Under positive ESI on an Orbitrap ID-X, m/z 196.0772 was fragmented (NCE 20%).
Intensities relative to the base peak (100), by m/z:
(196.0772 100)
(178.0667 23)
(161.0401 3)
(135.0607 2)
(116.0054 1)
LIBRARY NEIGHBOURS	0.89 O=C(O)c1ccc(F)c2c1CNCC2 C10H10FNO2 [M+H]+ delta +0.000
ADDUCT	[M+H]+
NEUTRAL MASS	195.0696
FORMULA	C10H10FNO2
NEUTRAL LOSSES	H2O (water) to 178.0667
SMILES	O=C(O)c1cc(F)cc2c1CNCC2
